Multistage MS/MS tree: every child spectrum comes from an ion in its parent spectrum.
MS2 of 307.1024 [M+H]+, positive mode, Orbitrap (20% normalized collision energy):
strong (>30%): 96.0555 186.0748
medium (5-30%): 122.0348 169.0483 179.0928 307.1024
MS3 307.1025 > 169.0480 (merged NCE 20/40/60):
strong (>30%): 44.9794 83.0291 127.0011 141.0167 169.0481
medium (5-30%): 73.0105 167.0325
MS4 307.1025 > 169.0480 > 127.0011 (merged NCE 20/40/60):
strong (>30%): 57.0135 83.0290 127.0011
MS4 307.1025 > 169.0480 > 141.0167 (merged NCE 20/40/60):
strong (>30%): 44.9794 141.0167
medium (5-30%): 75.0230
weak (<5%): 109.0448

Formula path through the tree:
C14H16FN4OS+ -(C5H6N4O)-> C9H10FS+ -(C3H6)-> C6H4FS+
C14H16FN4OS+ -(C5H6N4O)-> C9H10FS+ -(C2H4)-> C7H6FS+
{"formula": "C14H15FN4OS", "smiles": "O=C(NCCCSc1ccc(F)cc1)Nc1ncccn1"}
